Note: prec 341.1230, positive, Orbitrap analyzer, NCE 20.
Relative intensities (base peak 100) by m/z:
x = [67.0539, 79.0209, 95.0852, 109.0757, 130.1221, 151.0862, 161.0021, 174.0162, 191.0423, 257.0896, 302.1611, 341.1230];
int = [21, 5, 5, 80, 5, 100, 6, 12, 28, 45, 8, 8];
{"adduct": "[M+H]+", "neutral_mass": "340.1147", "fragments": "257.0896 C12H12F3N2O+, 191.0423 C7H6F3N2O+, 174.0162 C7H3F3NO+, 151.0862 C8H11N2O+, 109.0757 C6H9N2+, 67.0539 C5H7+", "formula": "C15H15F3N4O2", "smiles": "Cc1nc(C2(NC(=O)c3ccc(C(F)(F)F)nc3)CCCC2)no1"}
